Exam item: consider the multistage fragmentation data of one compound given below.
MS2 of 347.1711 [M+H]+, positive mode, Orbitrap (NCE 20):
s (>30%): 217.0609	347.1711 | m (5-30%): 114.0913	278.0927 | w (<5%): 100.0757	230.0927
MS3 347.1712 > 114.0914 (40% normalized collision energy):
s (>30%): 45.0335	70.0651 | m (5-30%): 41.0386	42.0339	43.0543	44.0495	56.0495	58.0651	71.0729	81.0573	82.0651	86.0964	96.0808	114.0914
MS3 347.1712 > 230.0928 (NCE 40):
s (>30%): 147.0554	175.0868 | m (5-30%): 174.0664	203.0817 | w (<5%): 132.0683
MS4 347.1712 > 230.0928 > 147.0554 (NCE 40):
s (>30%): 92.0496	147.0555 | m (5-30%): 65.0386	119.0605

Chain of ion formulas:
C17H23N4O4+ -(C11H11N3O3)-> C6H12NO+
C17H23N4O4+ -(C5H11NO2)-> C12H12N3O2+ -(C4H5NO)-> C8H7N2O+
{"formula": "C17H22N4O4", "smiles": "CCn1c(=O)c(=O)[nH]c2cc(C(=O)NCC3CN(C)CCO3)ccc21"}
